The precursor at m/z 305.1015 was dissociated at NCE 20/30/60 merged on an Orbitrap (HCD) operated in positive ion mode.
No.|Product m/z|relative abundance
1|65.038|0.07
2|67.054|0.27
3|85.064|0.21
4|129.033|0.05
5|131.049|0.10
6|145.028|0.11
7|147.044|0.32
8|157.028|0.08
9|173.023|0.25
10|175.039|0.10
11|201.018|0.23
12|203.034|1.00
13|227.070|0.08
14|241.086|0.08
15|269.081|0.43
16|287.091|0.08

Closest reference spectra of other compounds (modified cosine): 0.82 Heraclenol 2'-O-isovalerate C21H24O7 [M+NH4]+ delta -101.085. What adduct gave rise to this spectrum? [M+H]+. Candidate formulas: C16H16O6 (-1.5 ppm), C10H17N4O5P (+1.9 ppm), C13H8N10 (+2.9 ppm), C14H16ClF3N2 (-3.9 ppm); 27 CHNOPSFCl formulas within 5 ppm. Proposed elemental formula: C16H16O6. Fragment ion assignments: 269.081 C16H13O4+; 203.034 C11H7O4+; 201.018 C11H5O4+; 173.023 C10H5O3+; 67.054 C5H7+. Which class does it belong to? Phenylpropanoids and polyketides > Coumarins and derivatives > Furanocoumarins. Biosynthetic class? Shikimates and Phenylpropanoids; Coumarins. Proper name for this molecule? Heraclenol. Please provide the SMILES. C(O)(COc1c2occc2cc2ccc(=O)oc12)C(C)(C)O. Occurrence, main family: Rutaceae.
